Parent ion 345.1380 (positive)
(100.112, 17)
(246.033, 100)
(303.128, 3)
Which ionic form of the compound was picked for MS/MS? [M+H]+. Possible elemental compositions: C17H20N4O2S (+0.1 ppm), C17H26ClO3P (-0.2 ppm), C15H22FN2O4P (+1.7 ppm), C11H26Cl2N6S (-2.8 ppm), C15H25N2O3PS (-4.7 ppm); 34 CHNOPSFCl formulas within 5 ppm. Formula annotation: C17H20N4O2S. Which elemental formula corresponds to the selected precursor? C17H21N4O2S+. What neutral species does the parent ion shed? C2H2O (ketene) to 303.128. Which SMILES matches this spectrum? CC(=O)Nc1c(-c2ccccn2)nsc1C(=O)N1CCC(C)CC1. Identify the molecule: N-[5-(4-METHYLPIPERIDINE-1-CARBONYL)-3-(PYRIDIN-2-YL)-1,2-THIAZOL-4-YL]ACETAMIDE. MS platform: Orbitrap ID-X. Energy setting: NCE 20.
